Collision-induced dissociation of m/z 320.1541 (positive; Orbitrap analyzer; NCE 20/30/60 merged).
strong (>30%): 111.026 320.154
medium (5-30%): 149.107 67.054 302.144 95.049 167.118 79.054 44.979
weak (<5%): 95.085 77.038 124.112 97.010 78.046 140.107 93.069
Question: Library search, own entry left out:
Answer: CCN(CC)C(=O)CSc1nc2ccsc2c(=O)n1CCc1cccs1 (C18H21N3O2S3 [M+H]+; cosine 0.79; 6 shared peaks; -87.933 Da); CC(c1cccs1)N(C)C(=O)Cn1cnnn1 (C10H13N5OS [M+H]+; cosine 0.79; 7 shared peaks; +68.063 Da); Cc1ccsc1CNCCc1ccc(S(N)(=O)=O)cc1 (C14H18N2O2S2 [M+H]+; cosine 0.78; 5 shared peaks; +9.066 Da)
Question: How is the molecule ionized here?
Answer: [M+H]+
Question: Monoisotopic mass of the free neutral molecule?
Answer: 319.1467
Question: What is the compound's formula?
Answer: C15H21N5OS
Question: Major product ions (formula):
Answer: 302.144 C15H20N5S+; 124.112 C8H14N+; 111.026 C6H7S+; 95.085 C7H11+; 95.049 C6H7O+; 79.054 C6H7+; 77.038 C6H5+; 67.054 C5H7+
Question: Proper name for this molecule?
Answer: rac-(3aR,5R,7aS)-2-{1-[2-(thiophen-2-yl)ethyl]-1H-1,2,3,4-tetrazol-5-yl}-octahydro-1H-isoindol-5-ol
Question: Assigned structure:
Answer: OC1CCC2CN(c3nnnn3CCc3cccs3)CC2C1
